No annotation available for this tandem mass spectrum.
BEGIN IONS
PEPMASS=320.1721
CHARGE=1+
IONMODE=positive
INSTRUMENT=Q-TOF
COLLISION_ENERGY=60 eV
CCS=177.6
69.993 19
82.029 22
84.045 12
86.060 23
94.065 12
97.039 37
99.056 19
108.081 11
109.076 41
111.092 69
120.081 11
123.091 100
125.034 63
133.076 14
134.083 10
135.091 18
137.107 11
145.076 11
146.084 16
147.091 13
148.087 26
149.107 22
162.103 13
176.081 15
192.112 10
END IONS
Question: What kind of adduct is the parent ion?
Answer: [M+H]+
Question: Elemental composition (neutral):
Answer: C15H21N5O3
Question: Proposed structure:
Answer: Cc1cc(NC(=O)NC2CCOC2c2c(C)nn(C)c2C)no1
Question: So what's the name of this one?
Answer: 3-(5-methyl-1,2-oxazol-3-yl)-1-[(2R,3S)-2-(1,3,5-trimethyl-1H-pyrazol-4-yl)oxolan-3-yl]urea
